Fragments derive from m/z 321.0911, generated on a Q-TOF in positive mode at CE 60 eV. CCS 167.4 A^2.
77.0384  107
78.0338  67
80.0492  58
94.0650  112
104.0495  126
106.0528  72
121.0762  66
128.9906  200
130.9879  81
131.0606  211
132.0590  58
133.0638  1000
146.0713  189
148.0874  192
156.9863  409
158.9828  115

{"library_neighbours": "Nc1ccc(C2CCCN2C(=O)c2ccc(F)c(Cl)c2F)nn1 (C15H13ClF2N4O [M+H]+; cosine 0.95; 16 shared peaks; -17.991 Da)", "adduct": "[M+H]+", "formula": "C15H14ClFN4O", "precursor_ion": "C15H15ClFN4O+", "smiles": "Nc1ccc(C2CCCN2C(=O)c2c(F)cccc2Cl)nn1"}
